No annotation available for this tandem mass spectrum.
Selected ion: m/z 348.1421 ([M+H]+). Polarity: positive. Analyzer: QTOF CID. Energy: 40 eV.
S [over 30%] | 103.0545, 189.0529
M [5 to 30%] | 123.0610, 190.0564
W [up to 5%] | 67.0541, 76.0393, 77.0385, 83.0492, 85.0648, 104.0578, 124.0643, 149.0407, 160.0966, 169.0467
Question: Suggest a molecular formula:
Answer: C16H20F3NO4
Question: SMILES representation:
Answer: CC(NC(=O)COCC1CCOC1)c1ccc(OC(F)(F)F)cc1
Question: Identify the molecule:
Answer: 2-[(oxolan-3-yl)methoxy]-N-{1-[4-(trifluoromethoxy)phenyl]ethyl}acetamide
